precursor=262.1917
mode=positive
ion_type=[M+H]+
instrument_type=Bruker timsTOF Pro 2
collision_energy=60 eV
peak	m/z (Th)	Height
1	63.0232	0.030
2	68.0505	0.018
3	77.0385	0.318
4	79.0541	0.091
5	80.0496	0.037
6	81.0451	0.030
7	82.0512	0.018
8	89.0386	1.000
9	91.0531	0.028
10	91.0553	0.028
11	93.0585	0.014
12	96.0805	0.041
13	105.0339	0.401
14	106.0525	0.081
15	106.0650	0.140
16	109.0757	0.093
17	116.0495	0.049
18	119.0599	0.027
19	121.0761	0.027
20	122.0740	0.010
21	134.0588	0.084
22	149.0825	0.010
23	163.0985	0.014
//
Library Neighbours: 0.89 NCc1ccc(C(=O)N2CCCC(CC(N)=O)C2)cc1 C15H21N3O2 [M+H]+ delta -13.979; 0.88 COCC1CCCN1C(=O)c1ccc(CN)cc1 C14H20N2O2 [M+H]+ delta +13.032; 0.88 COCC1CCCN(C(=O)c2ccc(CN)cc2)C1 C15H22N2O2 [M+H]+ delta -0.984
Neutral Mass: 261.1841
Formula: C15H23N3O
Smiles: CN1CCC(CN(C)C(=O)c2ccc(CN)cc2)C1
Name: 4-(aminomethyl)-N-methyl-N-[(1-methylpyrrolidin-3-yl)methyl]benzamide
